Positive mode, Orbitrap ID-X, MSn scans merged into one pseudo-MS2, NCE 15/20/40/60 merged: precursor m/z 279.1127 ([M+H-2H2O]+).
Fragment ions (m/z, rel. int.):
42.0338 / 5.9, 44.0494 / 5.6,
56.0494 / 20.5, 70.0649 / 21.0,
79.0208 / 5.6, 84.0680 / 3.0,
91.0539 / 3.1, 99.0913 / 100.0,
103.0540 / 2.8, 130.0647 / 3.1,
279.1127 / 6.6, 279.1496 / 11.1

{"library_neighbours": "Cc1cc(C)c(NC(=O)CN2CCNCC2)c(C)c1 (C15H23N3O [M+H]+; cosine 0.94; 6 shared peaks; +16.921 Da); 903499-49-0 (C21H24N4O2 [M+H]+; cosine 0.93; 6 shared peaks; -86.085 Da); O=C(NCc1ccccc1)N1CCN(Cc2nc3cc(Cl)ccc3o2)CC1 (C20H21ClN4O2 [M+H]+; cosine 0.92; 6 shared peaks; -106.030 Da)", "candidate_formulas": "C17H18N2O4 (-0.3 ppm), C11H19N6O3P (+3.0 ppm), C12H27ClN2OS2 (+3.9 ppm); 23 CHNOPSFCl formulas within 5 ppm", "formula": "C17H18N2O4", "fragments": "91.0539 C7H7+; 70.0649 C4H8N+; 42.0338 C2H4N+", "smiles": "c1cc(C(=O)OC)ccc1NCN1C(=O)C2CC=CCC2C1=O"}
